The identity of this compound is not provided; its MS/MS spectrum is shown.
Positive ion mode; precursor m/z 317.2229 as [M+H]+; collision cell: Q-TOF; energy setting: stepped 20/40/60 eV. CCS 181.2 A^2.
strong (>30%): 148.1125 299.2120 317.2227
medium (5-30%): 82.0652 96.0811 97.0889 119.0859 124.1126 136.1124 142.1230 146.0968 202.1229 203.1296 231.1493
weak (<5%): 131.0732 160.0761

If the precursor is [M+H]+, then M = 317.2229 - 1.0073 = 316.2156 Da.
Q: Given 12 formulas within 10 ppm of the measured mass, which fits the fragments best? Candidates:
C19H28N2O2 +1.7 ppm, 96%
C9H26F2N8O2 +3.0 ppm, 57%
C12H25FN8O +6.6 ppm, 89%
C14H26F2N6 -9.7 ppm, 47%
C19H28N2O2 was retained as the molecular formula: +1.7 ppm, RDBE 7, best fragment agreement.
Formulas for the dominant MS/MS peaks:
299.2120 C19H27N2O+, loss of water (H2O)
231.1493 C14H19N2O+, loss of C5H10O
202.1229 C13H16NO+, loss of C6H13NO
148.1125 C10H14N+, loss of C9H15NO2
82.0652 C5H8N+, loss of C14H21NO2
Substructure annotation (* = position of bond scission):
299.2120 *C1CCN(C2CCN(c3c(C)cc(C)cc3C)C2=O)CC1C
202.1229 *C1CCN(c2c(C)cc(C)cc2C)C1=O
148.1125 *CN(*)c1c(C)cc(C)cc1C
Confirmed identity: 3-(4-hydroxy-3-methylpiperidin-1-yl)-1-(2,4,6-trimethylphenyl)pyrrolidin-2-one, C19H28N2O2, Cc1cc(C)c(N2CCC(N3CCC(O)C(C)C3)C2=O)c(C)c1
